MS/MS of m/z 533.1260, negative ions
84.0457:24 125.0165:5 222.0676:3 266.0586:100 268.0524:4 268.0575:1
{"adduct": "[2M-H]-", "neutral_mass": "267.0662", "formula": "C13H14ClNO3", "fragments": "266.0586 C13H13ClNO3-; 125.0165 C7H6Cl-; 84.0457 C4H6NO-", "rdbe": "7", "groups": "carboxylic acid, amide, benzene ring, aryl chloride", "smiles": "O=C(O)C1(C(=O)NCCc2ccccc2Cl)CC1", "name": "1-{[2-(2-chlorophenyl)ethyl]carbamoyl}cyclopropane-1-carboxylic acid", "instrument": "Bruker timsTOF Pro 2", "collision_energy": "40 eV", "ccs": "222.5"}
